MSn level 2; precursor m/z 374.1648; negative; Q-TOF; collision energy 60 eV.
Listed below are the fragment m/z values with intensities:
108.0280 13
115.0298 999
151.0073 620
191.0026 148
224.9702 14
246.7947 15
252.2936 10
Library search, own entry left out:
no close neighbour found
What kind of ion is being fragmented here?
[M-H]-
What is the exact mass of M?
375.1714
Molecular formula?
C20H26ClN3O2
In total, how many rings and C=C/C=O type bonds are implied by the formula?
9
Write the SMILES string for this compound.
N#Cc1ccc(NC(=O)CCN2CCC(OC3CCCC3)CC2)cc1Cl
